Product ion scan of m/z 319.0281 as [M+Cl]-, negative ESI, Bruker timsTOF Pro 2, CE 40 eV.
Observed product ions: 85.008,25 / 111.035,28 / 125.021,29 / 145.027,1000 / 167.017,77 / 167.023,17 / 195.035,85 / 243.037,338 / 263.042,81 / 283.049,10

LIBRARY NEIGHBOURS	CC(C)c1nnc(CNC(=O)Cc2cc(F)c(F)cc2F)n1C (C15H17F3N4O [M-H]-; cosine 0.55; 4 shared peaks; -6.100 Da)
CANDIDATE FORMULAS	C9H10FN6O2P (0.0 ppm), C13H8F4N2O (+5.0 ppm), C11H5FN8O (+5.9 ppm), C7H10F2N4O6 (+6.5 ppm), C16H7F3N2 (+9.0 ppm); 49 CHNOPSFCl formulas within 10 ppm
FORMULA	C13H8F4N2O
GROUPS	amide; benzene ring; pyridine; aryl fluoride
SMILES	O=C(Cc1cc(F)c(F)cc1F)Nc1ccncc1F
